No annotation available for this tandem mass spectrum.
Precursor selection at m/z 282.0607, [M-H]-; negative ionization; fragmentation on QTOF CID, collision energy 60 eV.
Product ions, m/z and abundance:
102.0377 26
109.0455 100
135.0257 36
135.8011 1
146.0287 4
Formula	C13H14FNO3S
Smiles	O=C(Cc1ccc(F)cc1)NC1(C(=O)O)CCSC1
